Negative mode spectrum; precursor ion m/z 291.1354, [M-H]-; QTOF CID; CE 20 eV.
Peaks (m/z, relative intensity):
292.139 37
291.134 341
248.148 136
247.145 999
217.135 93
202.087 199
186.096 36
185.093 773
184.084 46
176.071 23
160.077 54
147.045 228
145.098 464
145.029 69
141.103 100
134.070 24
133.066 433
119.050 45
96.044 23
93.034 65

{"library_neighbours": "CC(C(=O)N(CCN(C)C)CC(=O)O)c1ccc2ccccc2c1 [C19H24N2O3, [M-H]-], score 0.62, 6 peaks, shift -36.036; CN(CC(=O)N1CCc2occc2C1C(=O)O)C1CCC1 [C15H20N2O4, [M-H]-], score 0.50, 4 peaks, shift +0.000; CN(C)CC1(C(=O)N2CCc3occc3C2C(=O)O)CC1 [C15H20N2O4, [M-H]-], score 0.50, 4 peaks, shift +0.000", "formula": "C15H20N2O4", "smiles": "CN(C)CCN(CC(=O)O)C(=O)C1Cc2ccccc2O1"}
